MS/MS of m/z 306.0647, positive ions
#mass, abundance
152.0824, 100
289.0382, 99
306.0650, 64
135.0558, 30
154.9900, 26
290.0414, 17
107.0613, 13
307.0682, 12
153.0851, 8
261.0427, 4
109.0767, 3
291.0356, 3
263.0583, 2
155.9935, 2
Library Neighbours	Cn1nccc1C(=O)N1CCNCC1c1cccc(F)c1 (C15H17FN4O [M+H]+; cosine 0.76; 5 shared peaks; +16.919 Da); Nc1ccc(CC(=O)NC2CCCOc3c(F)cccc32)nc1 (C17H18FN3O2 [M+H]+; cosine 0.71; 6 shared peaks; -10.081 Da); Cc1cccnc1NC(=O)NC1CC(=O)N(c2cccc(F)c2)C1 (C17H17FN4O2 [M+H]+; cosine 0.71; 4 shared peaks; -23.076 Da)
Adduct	[M+H]+
Candidate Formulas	C10H13F2N5S2 (-2.0 ppm), C14H12ClN3O3 (+2.3 ppm), C9H17F2NO4S2 (+2.4 ppm), C9H13Cl2N7O (+5.1 ppm), C9H12FN5O4S (-6.5 ppm); 62 CHNOPSFCl formulas within 10 ppm
Formula	C14H12ClN3O3
Neutral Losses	H3N (ammonia) to 289.0382
Rdbe	10
Smiles	c1(NC(N)=O)ccc(NC(=O)c2c(O)cccc2Cl)cc1
Instrument	Bruker timsTOF Pro 2
Collision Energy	20 eV
Ccs	173.4
